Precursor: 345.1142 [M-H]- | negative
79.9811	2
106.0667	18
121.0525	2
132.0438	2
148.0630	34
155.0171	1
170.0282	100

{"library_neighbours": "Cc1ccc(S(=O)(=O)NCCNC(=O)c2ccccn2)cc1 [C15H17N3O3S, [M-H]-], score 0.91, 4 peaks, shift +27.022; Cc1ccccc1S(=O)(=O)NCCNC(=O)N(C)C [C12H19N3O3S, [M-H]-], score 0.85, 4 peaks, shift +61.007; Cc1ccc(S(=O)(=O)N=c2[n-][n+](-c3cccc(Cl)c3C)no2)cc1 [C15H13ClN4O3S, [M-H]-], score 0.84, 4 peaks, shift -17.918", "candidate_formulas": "C16H24Cl2N2O2 (0.0 ppm), C15H18N6O2S (+0.8 ppm), C15H20F6S (+7.2 ppm), C11H19F4N4O2P (+9.5 ppm); 88 CHNOPSFCl formulas within 10 ppm", "formula": "C15H18N6O2S", "smiles": "O=S(=O)(NCCNc1ccc2nc(C)nn2n1)c1ccc(C)cc1", "instrument": "Bruker timsTOF Pro 2", "collision_energy": "40 eV", "ccs": "187.8"}
